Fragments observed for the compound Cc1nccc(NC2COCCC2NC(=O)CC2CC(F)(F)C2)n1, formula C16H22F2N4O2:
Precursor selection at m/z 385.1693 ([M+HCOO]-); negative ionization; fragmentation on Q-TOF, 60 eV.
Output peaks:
65.038(3);107.037(3);107.049(4);107.061(18);108.045(52);108.056(95);134.061(13);134.073(45);136.088(3);149.083(4);160.088(23);177.115(5);199.099(5);207.125(100);233.104(20);257.141(15)
